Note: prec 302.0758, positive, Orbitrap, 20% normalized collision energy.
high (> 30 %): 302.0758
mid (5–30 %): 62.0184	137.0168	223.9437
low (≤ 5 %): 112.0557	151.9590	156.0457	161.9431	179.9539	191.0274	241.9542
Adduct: [M+H]+
Formula: C15H12FN3OS
Rdbe: 11
Smiles: Cc1nc2cc(NC(=O)c3ncc(F)cc3C)ccc2s1
